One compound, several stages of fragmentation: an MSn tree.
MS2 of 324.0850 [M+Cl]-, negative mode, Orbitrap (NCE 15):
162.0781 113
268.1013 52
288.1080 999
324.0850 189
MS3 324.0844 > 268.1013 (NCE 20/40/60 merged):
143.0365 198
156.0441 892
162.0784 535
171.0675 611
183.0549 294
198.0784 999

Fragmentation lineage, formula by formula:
C11H14ClF3N5O- -(ClFH2)-> C11H12F2N5O-
Deduce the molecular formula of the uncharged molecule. C11H14F3N5O. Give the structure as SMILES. Cc1nc(NC(CO)CC(F)(F)F)c2cnn(C)c2n1.
